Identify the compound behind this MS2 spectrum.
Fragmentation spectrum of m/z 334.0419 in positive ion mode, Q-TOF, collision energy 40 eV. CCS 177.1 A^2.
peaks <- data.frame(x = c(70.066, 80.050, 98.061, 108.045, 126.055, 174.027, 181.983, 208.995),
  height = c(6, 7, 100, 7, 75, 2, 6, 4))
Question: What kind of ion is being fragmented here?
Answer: [M+H]+
Question: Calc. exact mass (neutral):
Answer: 333.0339
Question: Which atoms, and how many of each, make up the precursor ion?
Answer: C15H13ClN3O2S+
Question: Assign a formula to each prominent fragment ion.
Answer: 208.995 C9H6ClN2S+, 108.045 C6H6NO+, 98.061 C5H8NO+, 80.050 C5H6N+, 70.066 C4H8N+
Question: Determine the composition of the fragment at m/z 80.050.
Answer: C5H6N+
Question: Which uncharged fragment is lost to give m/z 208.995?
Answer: C6H7NO2
Question: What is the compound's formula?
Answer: C15H12ClN3O2S
Question: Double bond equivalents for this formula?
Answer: 11
Question: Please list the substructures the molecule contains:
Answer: lactam; benzene ring; thiophene; aryl chloride
Question: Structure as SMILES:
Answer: O=C1CC(c2nc(-c3sc4ccccc4c3Cl)no2)CCN1
